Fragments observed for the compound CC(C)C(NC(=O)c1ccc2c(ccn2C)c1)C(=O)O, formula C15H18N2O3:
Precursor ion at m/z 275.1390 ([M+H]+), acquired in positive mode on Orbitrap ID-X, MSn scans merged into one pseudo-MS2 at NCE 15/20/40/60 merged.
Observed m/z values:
mz,intensity,formula
51.0229,8,C4H3+
77.0385,34,C6H5+
95.0491,15,
103.0541,32,
130.0651,42,C9H8N+
148.0755,15,
158.0601,100,C10H8NO+
158.0711,13,
